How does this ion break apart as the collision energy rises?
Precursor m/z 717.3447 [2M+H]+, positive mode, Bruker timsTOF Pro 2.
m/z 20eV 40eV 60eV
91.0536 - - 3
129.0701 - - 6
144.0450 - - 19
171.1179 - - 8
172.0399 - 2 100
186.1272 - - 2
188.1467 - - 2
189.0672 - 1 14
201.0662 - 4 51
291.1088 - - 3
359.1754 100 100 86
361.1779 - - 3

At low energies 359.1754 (C23H23N2O2+) dominates the spectrum; 172.0399 (C10H6NO2+) does so at high energies.
Q: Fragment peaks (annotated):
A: 359.1754 C23H23N2O2+, 201.0662 C11H9N2O2+, 189.0672 C10H9N2O2+, 172.0399 C10H6NO2+, 144.0450 C9H6NO+
Q: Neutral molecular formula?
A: C23H22N2O2
Q: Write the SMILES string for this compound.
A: c1cccc(C2CN(C(=O)c3cc4ccccc4c(=O)[nH]3)C3CCCC23)c1
